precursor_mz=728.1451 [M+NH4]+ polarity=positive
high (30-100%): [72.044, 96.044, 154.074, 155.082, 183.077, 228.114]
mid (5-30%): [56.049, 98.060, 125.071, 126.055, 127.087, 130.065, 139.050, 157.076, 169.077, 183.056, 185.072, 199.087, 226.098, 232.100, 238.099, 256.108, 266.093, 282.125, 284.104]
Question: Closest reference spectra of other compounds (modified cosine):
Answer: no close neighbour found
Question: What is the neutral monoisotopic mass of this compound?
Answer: 710.1110
Question: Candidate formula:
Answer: C31H30N6O6S4
Question: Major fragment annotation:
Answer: 266.093 C15H12N3O2+, 183.077 C8H11N2O3+, 155.082 C7H11N2O2+, 154.074 C7H10N2O2+, 72.044 C3H6NO+
Question: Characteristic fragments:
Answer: 130.065 = indolylmethyl (quinolinium)
Question: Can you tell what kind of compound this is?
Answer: Organoheterocyclic compounds > Indoles and derivatives > Pyrroloindoles
Question: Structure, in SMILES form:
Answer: CN1C(=O)C2(Cc3cn(C45CC67SSC(CO)(C(=O)N6C4Nc4ccccc45)N(C)C7=O)c4ccccc34)SSC1(CO)C(=O)N2C
Question: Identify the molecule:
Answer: Chetomin
Question: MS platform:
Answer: Orbitrap ID-X
Question: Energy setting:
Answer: NCE 60
